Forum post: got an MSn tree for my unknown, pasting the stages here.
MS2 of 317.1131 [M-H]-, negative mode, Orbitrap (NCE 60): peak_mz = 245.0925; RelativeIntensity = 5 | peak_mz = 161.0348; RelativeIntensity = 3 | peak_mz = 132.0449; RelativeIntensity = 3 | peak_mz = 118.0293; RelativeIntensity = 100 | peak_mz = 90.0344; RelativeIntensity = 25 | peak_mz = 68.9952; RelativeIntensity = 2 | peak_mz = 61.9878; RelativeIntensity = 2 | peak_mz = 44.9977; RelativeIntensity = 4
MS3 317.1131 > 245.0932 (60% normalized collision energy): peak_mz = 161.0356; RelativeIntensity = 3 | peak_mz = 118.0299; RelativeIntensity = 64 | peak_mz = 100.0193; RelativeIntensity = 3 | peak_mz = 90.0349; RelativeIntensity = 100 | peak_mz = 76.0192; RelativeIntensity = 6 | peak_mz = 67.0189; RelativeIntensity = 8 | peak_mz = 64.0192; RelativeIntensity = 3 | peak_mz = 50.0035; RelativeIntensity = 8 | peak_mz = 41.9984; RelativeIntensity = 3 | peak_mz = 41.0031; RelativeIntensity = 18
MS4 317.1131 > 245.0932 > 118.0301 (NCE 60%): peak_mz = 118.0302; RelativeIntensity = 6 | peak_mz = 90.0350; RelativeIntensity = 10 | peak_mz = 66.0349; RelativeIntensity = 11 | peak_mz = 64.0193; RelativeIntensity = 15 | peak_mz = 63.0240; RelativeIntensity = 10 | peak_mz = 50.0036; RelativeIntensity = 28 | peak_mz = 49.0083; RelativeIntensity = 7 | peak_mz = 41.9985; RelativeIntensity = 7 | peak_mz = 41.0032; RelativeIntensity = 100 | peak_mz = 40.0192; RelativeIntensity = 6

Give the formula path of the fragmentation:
C16H17N2O5- -(C3H4O2)-> C13H13N2O3- -(C6H9NO2)-> C7H4NO-
Which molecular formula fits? C16H18N2O5. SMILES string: O=C(O)CCN(C(=O)c1nccc2occc12)C1CCOCC1.
